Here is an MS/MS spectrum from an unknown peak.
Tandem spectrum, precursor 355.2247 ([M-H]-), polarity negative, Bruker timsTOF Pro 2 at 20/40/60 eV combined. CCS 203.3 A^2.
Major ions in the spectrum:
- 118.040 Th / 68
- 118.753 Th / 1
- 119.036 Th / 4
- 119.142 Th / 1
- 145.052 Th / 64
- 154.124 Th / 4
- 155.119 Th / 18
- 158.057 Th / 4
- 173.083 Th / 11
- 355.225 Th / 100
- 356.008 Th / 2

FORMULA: C19H28N6O
NAME: N-{3-[(5-cyanopyrazin-2-yl)amino]-2,2-dimethylcyclobutyl}-3-(1-methylpyrrolidin-2-yl)propanamide
SMILES: CN1CCCC1CCC(=O)NC1CC(Nc2cnc(C#N)cn2)C1(C)C
